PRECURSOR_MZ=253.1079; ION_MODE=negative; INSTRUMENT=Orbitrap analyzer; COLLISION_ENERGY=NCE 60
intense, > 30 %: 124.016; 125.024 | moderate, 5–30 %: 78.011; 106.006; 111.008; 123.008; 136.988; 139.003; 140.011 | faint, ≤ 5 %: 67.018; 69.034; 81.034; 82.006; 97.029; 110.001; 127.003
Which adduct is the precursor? [M-H]-
Q: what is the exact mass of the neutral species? 254.1154
Top-ranked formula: C13H18O5
Superclass/class: Benzoic acids and derivatives
Canonical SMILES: CCCCCCOC(=O)c1cc(O)c(O)c(O)c1
Identity: Hexyl gallate
